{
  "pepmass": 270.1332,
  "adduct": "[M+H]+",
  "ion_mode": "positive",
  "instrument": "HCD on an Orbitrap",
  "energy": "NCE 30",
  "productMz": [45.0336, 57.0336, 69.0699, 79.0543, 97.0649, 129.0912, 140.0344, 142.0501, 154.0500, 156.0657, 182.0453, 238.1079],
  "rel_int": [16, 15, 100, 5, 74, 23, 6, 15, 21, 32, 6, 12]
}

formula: C13H19NO5
fragments: 156.0657 C7H10NO3+; 154.0500 C7H8NO3+; 129.0912 C7H13O2+; 97.0649 C6H9O+; 69.0699 C5H9+
smiles: COC(O)(CC(C)C)C1Oc2cc(C)[nH]c(=O)c2O1
